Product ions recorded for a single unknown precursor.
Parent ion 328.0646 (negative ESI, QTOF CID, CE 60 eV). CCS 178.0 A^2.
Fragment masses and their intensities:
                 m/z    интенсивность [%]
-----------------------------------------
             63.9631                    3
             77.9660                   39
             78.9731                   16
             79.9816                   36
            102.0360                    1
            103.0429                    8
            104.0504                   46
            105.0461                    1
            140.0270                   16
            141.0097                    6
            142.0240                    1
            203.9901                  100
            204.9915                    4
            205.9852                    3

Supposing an [M-H]- ion, M works out to 328.0646 + 1.0073 = 329.0719 Da.
Formula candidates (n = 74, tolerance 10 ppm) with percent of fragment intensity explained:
C12H16ClN5O2S +1.7 ppm, 100%
C11H16N5O3PS +2.2 ppm, 100%
C10H15N7O2S2 -3.0 ppm, 100%
C10H12FN7O3S +3.8 ppm, 100%
Explained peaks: C12H16ClN5O2S ties C10H15N7O2S2. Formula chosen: C12H16ClN5O2S (+1.7 ppm, RDBE 7).
Proposed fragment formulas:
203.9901 C7H7ClNO2S-, loss of C5H8N4
79.9816 H2NO2S-, loss of C12H13ClN4
77.9660 NO2S-, loss of C12H15ClN4
Likely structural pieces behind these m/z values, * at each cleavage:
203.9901 *NS(=O)(=O)c1ccc(C)c(Cl)c1
79.9816 *NS(*)(=O)=O
77.9660 *NS(*)(=O)=O
Output: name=3-chloro-N-{[5-(dimethylamino)-4H-1,2,4-triazol-3-yl]methyl}-4-methylbenzene-1-sulfonamide; formula=C12H16ClN5O2S; smiles=c1(N(C)C)nnc(CNS(=O)(=O)c2ccc(C)c(Cl)c2)[nH]1
